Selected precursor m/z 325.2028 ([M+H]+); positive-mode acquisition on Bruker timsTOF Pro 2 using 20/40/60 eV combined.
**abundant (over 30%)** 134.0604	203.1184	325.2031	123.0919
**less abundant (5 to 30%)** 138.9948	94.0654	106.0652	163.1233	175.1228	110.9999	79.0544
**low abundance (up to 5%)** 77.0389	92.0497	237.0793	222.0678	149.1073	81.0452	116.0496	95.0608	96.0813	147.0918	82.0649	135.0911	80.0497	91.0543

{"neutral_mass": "324.1950", "precursor_ion": "C19H25N4O+", "fragments": "203.1184 C12H15N2O+; 134.0604 C8H8NO+; 123.0919 C7H11N2+; 106.0652 C7H8N+; 94.0654 C6H8N+", "diagnostic_ions": "77.0389 = phenyl", "formula": "C19H24N4O", "rdbe": "10", "groups": "amide; tertiary amine; benzene ring; pyrrolidine; imidazole", "smiles": "c1ccc(CN2CCCC2c2nc3c([nH]2)CCCC3)cc1C(N)=O"}
